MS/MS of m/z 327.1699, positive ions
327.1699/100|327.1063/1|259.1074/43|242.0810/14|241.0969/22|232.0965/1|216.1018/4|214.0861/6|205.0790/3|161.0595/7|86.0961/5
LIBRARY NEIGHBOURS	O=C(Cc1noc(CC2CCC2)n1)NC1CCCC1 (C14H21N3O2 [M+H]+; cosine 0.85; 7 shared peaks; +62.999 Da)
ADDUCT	[M+H]+
FORMULA	C19H22N2O3
FRAGMENTS	259.1074 C14H15N2O3+, 242.0810 C14H12NO3+, 241.0969 C14H13N2O2+, 216.1018 C13H14NO2+, 214.0861 C13H12NO2+, 86.0961 C5H12N+
GROUPS	amide; benzene ring
SMILES	CC1Cc2cc(-c3cc(CC(=O)NC4CCCC4)no3)ccc2O1
INSTRUMENT	Orbitrap ID-X
COLLISION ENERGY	20% (normalized)
